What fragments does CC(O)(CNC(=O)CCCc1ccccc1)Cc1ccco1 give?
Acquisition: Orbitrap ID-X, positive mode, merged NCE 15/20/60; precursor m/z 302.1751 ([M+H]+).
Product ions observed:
strong (>30%): 81.0332 [C5H5O+] 91.0539 [C7H7+] 93.0695 [C7H9+] 121.0646 [C8H9O+] 147.0802 [C10H11O+] 284.1646 [C18H22NO2+]
medium (5-30%): 129.0695 [C10H9+] 138.0912 [C8H12NO+]
